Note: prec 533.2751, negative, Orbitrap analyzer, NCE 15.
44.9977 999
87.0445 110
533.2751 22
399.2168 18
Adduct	[M+HCOO]-
Candidate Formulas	C28H40O7 (-1.0 ppm), C27H35F3N4O (+1.2 ppm), C17H33F5N10O (+2.0 ppm); 76 CHNOPSFCl formulas within 5 ppm
Formula	C28H40O7
Class	Lipids and lipid-like molecules > Steroids and steroid derivatives > Pregnane steroids
Smiles	CCCC(=O)OC1(C(=O)COC(=O)CC)CCC2C3CCC4=CC(=O)CCC4(C)C3C(O)CC21C
Name	Hydrocortisone buteprate
